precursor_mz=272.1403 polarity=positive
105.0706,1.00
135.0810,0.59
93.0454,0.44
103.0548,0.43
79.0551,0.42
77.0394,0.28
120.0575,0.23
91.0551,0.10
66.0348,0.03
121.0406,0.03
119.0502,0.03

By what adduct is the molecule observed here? [M+H]+
Uncharged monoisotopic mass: 271.1321
What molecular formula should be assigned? C15H17N3O2
Q: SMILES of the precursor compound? C(Cc1cccc(OC)c1)NC(=O)c1cnc(C)cn1
Instrument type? Bruker timsTOF Pro 2
Collision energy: 40 eV
